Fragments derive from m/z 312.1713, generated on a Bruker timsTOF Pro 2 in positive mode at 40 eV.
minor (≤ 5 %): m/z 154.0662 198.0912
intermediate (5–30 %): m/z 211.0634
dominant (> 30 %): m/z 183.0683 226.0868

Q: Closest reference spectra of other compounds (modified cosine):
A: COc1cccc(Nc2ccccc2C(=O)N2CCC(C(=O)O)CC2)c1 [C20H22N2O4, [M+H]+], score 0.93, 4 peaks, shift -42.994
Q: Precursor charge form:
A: [M+H]+
Q: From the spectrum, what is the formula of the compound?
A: C18H21N3O2
Q: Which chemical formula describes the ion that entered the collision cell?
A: C18H22N3O2+
Q: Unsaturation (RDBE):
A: 10
Q: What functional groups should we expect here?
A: amide, methoxy, primary amine, aniline nitrogen, benzene ring, pyrrolidine
Q: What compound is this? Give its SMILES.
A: COc1cccc(Nc2ccccc2C(=O)N2CCC(N)C2)c1
